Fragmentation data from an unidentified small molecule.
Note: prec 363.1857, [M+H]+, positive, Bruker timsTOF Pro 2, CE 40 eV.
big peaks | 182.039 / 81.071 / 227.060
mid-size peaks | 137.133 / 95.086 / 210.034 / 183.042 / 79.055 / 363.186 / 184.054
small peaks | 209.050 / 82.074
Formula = C18H26N4O2S
Smiles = CC1(C)C2CCC1(C)C(NC(=O)Cc1csc(N3CCNC3=O)n1)C2
